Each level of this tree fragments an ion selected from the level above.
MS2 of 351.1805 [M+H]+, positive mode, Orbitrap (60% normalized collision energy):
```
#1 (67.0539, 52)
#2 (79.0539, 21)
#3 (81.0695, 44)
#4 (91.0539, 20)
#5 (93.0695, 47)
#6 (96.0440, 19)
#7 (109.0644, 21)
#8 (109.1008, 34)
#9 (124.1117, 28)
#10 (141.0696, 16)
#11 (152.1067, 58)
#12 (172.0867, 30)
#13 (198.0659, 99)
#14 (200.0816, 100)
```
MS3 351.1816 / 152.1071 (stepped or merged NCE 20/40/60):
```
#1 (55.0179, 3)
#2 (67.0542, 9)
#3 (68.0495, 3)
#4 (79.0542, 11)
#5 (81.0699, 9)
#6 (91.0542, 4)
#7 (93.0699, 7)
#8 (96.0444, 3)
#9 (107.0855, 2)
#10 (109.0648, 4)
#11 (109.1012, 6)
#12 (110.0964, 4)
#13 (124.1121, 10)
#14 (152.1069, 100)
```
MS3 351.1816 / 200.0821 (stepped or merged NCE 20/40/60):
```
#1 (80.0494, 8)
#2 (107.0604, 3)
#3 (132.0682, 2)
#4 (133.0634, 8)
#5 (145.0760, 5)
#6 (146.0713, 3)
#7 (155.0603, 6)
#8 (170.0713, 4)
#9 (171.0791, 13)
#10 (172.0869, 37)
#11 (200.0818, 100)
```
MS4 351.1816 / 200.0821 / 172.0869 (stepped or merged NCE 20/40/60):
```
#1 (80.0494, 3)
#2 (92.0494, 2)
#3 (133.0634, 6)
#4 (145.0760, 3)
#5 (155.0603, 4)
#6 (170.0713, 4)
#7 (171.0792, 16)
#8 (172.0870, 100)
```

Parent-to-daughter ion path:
C20H23N4O2+, minus C11H9N3O gives C9H14NO+
C20H23N4O2+, minus C9H13NO gives C11H10N3O+, minus CO gives C10H10N3+
1. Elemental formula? C20H22N4O2
2. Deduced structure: O=C(CC1CC2CCC(C1)N2)Nc1ccc2nc(-c3ccco3)[nH]c2c1
